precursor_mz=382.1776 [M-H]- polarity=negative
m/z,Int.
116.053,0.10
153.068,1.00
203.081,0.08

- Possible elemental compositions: C12H27FN7O4P (+0.7 ppm), C14H25N9O2S (-0.8 ppm), C21H25N3O4 (+1.0 ppm); 69 CHNOPSFCl formulas within 10 ppm
- What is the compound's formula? C21H25N3O4
- Elucidated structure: O=C(NCc1cccc(C(=O)NCC)c1)C1CCCCN1C(=O)c1ccco1
- Instrument: Bruker timsTOF Pro 2
- CE: 60 eV
- Collision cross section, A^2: 191.4
